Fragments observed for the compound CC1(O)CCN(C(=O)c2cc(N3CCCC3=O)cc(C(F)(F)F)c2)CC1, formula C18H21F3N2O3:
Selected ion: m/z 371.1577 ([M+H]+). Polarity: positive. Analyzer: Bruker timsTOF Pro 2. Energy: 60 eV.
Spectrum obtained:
228.064 100
256.059 30
172.038 16
200.033 13
200.069 12
180.063 11
173.047 7
186.017 6
131.073 6
160.048 4
165.052 4
166.047 4
133.027 3
130.065 3
183.042 3
133.045 3
CCS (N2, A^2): 188.0
